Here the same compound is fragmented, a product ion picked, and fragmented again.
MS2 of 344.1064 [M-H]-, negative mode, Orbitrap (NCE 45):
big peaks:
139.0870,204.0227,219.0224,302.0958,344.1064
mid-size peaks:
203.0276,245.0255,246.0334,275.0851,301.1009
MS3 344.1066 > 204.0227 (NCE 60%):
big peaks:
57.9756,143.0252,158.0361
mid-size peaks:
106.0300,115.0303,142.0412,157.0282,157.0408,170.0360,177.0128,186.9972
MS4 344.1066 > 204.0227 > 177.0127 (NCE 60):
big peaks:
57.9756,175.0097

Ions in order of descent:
C17H18N3O3S- -(C8H12O2)-> C9H6N3OS- -(CHN)-> C8H5N2OS-
formula	C17H19N3O3S
smiles	CCC(CC)C(=O)Nc1nc(-c2ccc3c(c2)NC(=O)CO3)cs1
